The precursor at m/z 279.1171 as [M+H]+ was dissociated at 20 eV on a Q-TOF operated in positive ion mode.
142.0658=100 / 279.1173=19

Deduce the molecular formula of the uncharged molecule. C14H18N2O2S
Key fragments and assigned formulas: 142.0658 C10H8N+
Report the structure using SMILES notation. CCCS(=O)(=O)N(C)Cc1cccc2cccnc12
